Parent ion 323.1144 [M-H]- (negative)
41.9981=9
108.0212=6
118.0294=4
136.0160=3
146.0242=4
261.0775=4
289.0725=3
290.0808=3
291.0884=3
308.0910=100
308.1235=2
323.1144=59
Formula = C17H16N4O3
Smiles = c1nccn1-c1ccc(CNC(=O)c2cc(OC)ccc2O)cn1
Instrument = Orbitrap ID-X
Collision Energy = merged NCE 20/30/60
